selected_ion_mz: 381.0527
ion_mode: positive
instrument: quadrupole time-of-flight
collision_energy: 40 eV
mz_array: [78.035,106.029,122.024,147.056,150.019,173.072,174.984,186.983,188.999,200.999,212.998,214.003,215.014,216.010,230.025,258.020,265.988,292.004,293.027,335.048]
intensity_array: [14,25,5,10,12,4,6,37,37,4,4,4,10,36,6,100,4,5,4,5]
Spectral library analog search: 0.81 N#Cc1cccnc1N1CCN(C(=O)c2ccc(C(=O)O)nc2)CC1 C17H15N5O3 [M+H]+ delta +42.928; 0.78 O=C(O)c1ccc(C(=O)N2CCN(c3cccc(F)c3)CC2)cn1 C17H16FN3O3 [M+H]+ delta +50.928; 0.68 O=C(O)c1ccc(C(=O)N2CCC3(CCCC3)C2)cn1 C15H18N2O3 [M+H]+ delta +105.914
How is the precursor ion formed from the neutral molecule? [M+H]+
Give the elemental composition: C16H14Cl2N4O3
Main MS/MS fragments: 258.020 C10H10Cl2N3O+; 188.999 C7H7Cl2N2+; 186.983 C7H5Cl2N2+
Index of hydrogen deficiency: 11
Propose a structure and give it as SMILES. O=C(O)c1ccc(C(=O)N2CCN(c3ncc(Cl)cc3Cl)CC2)cn1
